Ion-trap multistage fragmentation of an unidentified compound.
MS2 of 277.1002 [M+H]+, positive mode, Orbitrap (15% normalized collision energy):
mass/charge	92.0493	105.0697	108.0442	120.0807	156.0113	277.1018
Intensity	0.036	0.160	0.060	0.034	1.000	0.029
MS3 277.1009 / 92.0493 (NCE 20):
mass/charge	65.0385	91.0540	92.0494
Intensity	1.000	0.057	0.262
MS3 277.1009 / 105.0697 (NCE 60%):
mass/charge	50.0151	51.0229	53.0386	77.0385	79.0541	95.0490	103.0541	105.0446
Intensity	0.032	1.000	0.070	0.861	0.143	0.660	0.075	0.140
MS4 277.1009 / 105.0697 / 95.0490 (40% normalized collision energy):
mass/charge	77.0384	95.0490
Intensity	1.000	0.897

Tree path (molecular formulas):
C14H17N2O2S+, minus C8H11NO2S gives C6H6N+
C14H17N2O2S+, minus C6H8N2O2S gives C8H9+
Question: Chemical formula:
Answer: C14H16N2O2S
Question: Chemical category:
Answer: Benzenesulfonamides
Question: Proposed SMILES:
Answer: Nc1ccc(S(=O)(=O)NCCc2ccccc2)cc1
